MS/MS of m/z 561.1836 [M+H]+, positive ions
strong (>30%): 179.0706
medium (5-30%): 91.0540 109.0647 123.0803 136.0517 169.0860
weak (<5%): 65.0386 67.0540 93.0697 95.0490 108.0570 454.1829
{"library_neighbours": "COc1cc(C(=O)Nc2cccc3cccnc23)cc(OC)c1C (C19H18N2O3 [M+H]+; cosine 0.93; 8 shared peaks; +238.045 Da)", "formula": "C26H32N4O6S2", "diagnostic_ions": "91.0540 = benzyl/tropylium", "smiles": "CCNS(=O)(=O)NC(=O)c1csc(CN(CCCc2ccccc2)C(=O)c2cc(OC)c(C)c(OC)c2)n1", "instrument": "Orbitrap ID-X", "collision_energy": "merged NCE 15/20/60"}
